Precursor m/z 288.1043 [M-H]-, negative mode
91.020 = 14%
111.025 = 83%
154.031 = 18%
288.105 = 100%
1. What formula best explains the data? C16H16FNO3
2. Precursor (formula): C16H15FNO3-
3. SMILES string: O=C(NCCc1ccc(CO)cc1)c1c(O)cccc1F
4. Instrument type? Bruker timsTOF Pro 2
5. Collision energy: stepped 20/40/60 eV
6. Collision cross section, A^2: 163.4
